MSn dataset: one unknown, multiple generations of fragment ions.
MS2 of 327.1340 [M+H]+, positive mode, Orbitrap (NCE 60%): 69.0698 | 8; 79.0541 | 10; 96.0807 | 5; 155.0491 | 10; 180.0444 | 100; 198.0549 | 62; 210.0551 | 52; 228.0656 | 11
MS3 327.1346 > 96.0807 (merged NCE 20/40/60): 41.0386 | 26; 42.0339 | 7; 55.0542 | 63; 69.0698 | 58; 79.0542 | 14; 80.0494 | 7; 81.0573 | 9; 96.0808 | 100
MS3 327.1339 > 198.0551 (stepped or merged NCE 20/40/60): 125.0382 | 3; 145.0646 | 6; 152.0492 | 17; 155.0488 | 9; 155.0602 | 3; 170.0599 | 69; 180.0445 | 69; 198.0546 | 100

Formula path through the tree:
C18H19N2O4+ -(C12H9NO4)-> C6H10N+
C18H19N2O4+ -(C6H11NO2)-> C12H8NO2+
Q: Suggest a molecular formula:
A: C18H18N2O4
Q: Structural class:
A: Isoquinolones and derivatives
Q: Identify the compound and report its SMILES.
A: O=C(CCCCCN1C(=O)c2cccc3cccc(c23)C1=O)NO
Q: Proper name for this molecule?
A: scriptaid
